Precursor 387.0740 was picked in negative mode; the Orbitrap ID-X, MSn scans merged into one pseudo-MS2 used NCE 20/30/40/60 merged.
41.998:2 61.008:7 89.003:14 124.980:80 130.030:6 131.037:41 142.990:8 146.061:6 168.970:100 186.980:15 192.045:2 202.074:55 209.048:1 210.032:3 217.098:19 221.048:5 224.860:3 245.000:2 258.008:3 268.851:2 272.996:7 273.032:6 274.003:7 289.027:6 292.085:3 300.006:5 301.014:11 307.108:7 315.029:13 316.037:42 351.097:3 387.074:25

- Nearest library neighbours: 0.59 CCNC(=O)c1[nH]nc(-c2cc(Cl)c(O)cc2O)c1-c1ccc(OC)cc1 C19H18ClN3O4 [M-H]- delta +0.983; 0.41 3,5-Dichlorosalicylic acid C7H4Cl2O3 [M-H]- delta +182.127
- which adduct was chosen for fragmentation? [M-H]-
- Which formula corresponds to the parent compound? C19H17ClN2O5
- Fragment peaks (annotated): 316.037 C16H11ClNO4-, 202.074 C11H10N2O2-, 124.980 C6H2ClO-
- Write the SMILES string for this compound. c1cc(OC)ccc1-c1c(C(=O)NCC)noc1-c1cc(Cl)c(O)cc1O
